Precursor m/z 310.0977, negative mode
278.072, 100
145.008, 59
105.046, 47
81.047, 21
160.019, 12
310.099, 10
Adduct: [M-H]-. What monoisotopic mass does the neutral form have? 311.1052. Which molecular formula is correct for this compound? C12H17N5O3S. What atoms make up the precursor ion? C12H16N5O3S-. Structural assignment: COC1CC(c2ncc[nH]2)N(S(=O)(=O)c2ccnn2C)C1. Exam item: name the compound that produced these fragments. 5-{[(4R)-2-(1H-imidazol-2-yl)-4-methoxypyrrolidin-1-yl]sulfonyl}-1-methyl-1H-pyrazole. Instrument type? Bruker timsTOF Pro 2. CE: stepped 20/40/60 eV. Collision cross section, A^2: 163.5.
